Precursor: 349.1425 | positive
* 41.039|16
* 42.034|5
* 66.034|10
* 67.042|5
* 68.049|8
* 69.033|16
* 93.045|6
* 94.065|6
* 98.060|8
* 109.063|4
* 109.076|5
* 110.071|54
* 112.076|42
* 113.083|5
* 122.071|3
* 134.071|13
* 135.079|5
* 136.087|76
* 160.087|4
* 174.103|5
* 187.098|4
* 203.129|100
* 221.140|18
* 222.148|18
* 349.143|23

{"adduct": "[M+H]+", "candidate_formulas": "C17H21ClN4O2 (-0.2 ppm), C17H20F4O3 (+1.1 ppm), C20H19F3O2 (+4.3 ppm); 41 CHNOPSFCl formulas within 5 ppm", "formula": "C17H21ClN4O2", "precursor_ion": "C17H22ClN4O2+", "fragments": "221.140 C11H17N4O+; 203.129 C11H15N4+; 136.087 C7H10N3+; 134.071 C7H8N3+; 112.076 C6H10NO+; 110.071 C5H8N3+; 69.033 C4H5O+; 41.039 C3H5+", "smiles": "Cc1ccc(NCCNC(=O)C(C)(C)Oc2ccc(Cl)cc2)nn1", "instrument": "Orbitrap ID-X, MSn scans merged into one pseudo-MS2", "collision_energy": "merged NCE 20/30/40/60"}
